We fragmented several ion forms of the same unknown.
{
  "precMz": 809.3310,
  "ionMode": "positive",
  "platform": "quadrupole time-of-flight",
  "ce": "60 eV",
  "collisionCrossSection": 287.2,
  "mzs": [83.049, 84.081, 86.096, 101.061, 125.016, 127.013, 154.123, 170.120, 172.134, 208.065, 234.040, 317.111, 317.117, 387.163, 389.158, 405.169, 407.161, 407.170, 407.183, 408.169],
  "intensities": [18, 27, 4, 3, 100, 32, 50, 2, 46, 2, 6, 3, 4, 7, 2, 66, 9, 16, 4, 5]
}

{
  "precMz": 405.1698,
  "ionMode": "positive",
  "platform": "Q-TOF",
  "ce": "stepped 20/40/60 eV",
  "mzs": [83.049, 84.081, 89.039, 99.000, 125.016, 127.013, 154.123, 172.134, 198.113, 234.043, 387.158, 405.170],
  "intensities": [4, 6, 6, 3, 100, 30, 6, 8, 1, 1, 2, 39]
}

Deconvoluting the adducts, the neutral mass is 404.1619 from 809.3310 as [2M+H]+; 404.1625 from 405.1698 as [M+H]+.
From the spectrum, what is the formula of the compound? C20H25ClN4O3. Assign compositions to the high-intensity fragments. from the [2M+H]+ precursor, 405.169 C20H26ClN4O3+; 172.134 C9H18NO2+; 154.123 C9H16NO+; 125.016 C7H6Cl+; 84.081 C5H10N+. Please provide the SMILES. CC1(C)CN(C(=O)Nc2cnn(Cc3ccc(Cl)cc3)c2)CC2(CCOC2)O1.
